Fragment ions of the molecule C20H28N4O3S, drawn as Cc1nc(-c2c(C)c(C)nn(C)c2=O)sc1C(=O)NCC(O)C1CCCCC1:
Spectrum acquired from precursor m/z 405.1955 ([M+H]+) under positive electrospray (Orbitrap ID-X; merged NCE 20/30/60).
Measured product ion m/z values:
#1 (67.0541 4) [C5H7+]
#2 (70.9949 12)
#3 (164.0819 40)
#4 (234.0699 31) [C11H12N3OS+]
#5 (236.0855 3) [C11H14N3OS+]
#6 (262.0647 100) [C12H12N3O2S+]
#7 (280.0755 7)
#8 (405.1957 25) [C20H29N4O3S+]
